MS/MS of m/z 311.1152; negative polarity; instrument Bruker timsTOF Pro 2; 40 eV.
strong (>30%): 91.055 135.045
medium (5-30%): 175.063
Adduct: [M-H]-
Formula: C16H16N4O3
Smiles: Cc1ccccc1C(=O)OCCc1c(C)[nH]c2ncnn2c1=O
